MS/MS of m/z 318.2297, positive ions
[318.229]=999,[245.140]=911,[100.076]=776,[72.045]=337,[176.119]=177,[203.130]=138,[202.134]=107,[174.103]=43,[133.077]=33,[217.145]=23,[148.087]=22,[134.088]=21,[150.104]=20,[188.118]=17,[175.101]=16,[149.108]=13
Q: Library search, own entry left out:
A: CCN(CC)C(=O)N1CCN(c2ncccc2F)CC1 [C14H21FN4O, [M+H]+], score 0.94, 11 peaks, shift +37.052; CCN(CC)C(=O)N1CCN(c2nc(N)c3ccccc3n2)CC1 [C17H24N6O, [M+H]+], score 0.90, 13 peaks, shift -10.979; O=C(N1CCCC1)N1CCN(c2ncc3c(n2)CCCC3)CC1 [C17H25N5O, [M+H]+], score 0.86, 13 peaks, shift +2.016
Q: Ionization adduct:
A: [M+H]+
Q: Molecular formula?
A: C17H27N5O
Q: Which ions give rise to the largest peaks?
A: 245.140 C13H17N4O+; 203.130 C11H15N4+; 202.134 C12H16N3+; 176.119 C10H14N3+; 174.103 C10H12N3+; 133.077 C8H9N2+; 100.076 C5H10NO+; 72.045 C3H6NO+
Q: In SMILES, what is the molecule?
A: CCN(CC)C(=O)N1CCN(c2ncc3c(n2)CCCC3)CC1
Q: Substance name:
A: N,N-diethyl-4-(5,6,7,8-tetrahydroquinazolin-2-yl)piperazine-1-carboxamide
Q: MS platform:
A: Bruker timsTOF Pro 2
Q: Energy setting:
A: stepped 20/40/60 eV
Q: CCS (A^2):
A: 171.6
